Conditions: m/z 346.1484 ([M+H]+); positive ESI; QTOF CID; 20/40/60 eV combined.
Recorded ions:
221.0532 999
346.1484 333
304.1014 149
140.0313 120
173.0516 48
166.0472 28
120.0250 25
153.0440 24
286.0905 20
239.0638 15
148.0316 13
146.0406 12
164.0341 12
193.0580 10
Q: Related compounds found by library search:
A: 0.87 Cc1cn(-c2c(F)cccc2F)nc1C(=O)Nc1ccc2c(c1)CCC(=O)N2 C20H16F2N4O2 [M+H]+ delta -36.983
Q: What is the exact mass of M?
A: 345.1401
Q: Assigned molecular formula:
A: C17H17F2N5O
Q: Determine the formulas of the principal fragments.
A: 304.1014 C14H12F2N5O+, 221.0532 C11H7F2N2O+
Q: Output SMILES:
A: c1cc(F)c(-n2cc(C)c(C(=O)Nc3cnn(C(C)C)c3)n2)c(F)c1
